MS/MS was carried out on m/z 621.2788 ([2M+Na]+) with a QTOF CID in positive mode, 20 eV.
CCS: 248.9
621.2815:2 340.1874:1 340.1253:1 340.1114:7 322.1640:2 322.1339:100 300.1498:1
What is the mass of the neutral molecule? 299.1445. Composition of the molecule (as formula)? C14H19F2N3O2.
